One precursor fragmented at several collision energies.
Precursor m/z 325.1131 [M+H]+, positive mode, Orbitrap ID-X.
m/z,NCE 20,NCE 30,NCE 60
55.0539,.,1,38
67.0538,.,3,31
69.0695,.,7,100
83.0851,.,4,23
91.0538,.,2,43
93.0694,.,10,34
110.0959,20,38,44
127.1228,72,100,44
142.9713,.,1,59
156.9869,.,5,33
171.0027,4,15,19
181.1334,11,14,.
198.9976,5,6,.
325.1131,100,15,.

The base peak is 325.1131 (C16H22ClN2OS+) when the collision energy is low and 69.0695 (C5H9+) when it is high.
1. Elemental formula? C16H21ClN2OS
2. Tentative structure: O=C(CCSc1ccc(Cl)cc1)NN=C1CCCCCC1
3. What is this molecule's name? 3-[(4-chlorophenyl)sulfanyl]-N'-cycloheptylidenepropanohydrazide
